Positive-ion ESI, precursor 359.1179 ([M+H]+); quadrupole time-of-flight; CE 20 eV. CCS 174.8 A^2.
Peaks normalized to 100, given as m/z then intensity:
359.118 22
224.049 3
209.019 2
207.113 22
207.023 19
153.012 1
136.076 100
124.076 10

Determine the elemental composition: C17H18N4O3S
Structure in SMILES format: Cc1cc(C)c(CNC(=O)CCn2cnc3sccc3c2=O)c(=O)[nH]1
